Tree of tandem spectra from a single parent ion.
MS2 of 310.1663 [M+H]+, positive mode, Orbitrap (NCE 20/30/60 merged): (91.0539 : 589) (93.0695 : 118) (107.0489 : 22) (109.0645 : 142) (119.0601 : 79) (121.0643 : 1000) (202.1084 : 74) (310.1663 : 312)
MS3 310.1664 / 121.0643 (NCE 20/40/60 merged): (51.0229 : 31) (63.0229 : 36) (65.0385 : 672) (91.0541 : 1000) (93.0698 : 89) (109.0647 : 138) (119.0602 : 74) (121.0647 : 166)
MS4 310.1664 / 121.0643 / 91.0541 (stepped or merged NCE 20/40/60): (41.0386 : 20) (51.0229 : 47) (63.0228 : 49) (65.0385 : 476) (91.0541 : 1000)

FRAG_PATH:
C17H20N5O+, minus C9H11N5 gives C8H9O+, minus CH2O gives C7H7+
formula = C17H19N5O
smiles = COc1ccccc1CNc1cc(-n2nc(C)cc2C)ncn1
